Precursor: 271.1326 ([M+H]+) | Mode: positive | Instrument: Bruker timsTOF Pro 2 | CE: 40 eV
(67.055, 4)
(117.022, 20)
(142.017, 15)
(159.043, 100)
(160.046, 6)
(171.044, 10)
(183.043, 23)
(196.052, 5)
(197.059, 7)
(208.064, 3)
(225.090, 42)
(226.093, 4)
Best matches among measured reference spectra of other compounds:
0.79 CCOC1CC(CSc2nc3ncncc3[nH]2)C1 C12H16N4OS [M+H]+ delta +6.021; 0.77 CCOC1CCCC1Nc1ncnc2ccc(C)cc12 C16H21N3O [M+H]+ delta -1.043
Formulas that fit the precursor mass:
C9H20ClFN4O2 (-2.1 ppm), C12H19ClN4O (+2.2 ppm), C12H21F3OS (-4.4 ppm), C13H14N6O (+8.9 ppm), C9H19FN2O6 (+9.7 ppm); 24 CHNOPSFCl formulas within 10 ppm
Composition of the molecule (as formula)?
C12H19ClN4O
Assign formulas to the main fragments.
225.090 C10H14ClN4+, 183.043 C7H8ClN4+, 159.043 C5H8ClN4+
Compound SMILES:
CCOC1CCCC1Nc1ncc(Cl)c(NC)n1
